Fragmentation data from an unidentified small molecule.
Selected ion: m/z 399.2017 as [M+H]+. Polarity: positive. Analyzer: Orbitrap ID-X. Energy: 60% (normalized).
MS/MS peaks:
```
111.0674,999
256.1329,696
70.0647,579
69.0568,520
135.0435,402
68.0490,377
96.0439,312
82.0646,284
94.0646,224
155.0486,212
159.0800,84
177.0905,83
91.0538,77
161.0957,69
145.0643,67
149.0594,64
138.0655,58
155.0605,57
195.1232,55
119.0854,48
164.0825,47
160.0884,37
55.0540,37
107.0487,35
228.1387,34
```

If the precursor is [M+H]+, then M = 399.2017 - 1.0073 = 398.1944 Da.
47 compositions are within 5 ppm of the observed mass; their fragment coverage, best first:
C15H27N8O3P +0.1 ppm, 100%
C14H23FN10O3 +1.4 ppm, 100%
C21H26N4O4 -2.5 ppm, 100%
C17H22N10O2 +4.3 ppm, 100%
Fragment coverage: C21H26N4O4 equals C17H22N10O2. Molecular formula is C21H26N4O4 (-2.5 ppm, RDBE 11).
Identify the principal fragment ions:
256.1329 C16H18NO2+, loss of C5H9N3O2
155.0486 C11H7O+, loss of C10H20N4O3
135.0435 C8H7O2+, loss of C13H20N4O2
96.0439 C5H6NO+, loss of C16H21N3O3
94.0646 C6H8N+, loss of C15H19N3O4
82.0646 C5H8N+, loss of C16H19N3O4
70.0647 C4H8N+, loss of C17H19N3O4; pyrrolinium (proline/pyrrolidine immonium)
69.0568 C4H7N+, loss of C17H20N3O4
68.0490 C4H6N+, loss of C17H21N3O4
Record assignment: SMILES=CC(=O)Nc1cnn(C2CCN(C(=O)COc3cccc4c3OC(C)(C)C4)C2)c1; formula=C21H26N4O4
